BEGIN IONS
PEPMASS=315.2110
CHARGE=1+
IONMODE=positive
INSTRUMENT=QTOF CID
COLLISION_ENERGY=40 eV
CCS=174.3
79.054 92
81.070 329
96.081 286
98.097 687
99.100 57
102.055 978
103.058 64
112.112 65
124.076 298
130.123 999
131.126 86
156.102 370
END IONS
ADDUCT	[M+H]+
FORMULA	C16H30N2O2S
SMILES	CCSC1CCCC(NC(=O)N2CCCC(COC)C2)C1
